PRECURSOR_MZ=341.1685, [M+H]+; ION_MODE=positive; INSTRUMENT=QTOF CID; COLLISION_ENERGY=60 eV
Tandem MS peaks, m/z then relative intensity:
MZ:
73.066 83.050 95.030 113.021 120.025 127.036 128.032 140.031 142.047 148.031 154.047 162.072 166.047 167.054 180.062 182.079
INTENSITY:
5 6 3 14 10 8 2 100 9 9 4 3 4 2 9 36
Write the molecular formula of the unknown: C17H22F2N2O3. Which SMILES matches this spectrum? CC(C)(CC(=O)O)CC(=O)NC1CCN(c2ccc(F)cc2F)C1.
